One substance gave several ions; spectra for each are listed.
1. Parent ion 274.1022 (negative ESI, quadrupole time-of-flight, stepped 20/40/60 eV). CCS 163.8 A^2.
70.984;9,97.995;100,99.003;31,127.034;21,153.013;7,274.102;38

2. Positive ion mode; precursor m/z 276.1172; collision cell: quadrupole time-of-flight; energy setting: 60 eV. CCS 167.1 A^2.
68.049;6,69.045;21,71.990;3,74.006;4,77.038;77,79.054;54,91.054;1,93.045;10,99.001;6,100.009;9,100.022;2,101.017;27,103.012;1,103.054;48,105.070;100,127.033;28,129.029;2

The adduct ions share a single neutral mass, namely 275.1095 from 274.1022 as [M-H]-; 275.1099 from 276.1172 as [M+H]+.
formula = C14H17N3OS
fragments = from the [M-H]- precursor, 153.013 C6H5N2OS-; 127.034 C5H7N2S-; 99.003 C3H3N2S-; 97.995 C3H2N2S-
smiles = CC(Sc1ncc[nH]1)C(=O)NC(C)c1ccccc1
name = 2-(1H-imidazol-2-ylsulfanyl)-N-(1-phenylethyl)propanamide
